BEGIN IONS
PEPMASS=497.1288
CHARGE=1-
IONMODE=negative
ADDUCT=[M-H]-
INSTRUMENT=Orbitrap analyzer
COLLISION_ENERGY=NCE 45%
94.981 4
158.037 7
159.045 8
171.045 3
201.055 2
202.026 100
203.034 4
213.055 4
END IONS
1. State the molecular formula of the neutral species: C22H26O13
2. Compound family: Carbohydrates and carbohydrate conjugates
3. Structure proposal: OC1C(O)C(COC2OCC(O)C(O)C2O)OC(Oc2cc(C(=O)O)c(O)c3ccccc23)C1O
